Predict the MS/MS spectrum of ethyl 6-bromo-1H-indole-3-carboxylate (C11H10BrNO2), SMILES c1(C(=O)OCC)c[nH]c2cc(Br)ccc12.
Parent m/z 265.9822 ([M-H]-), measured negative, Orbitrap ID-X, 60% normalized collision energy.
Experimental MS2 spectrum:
strong (>30%): 78.9183 193.9603
medium (5-30%): 192.9525
weak (<5%): 219.9395 237.9501
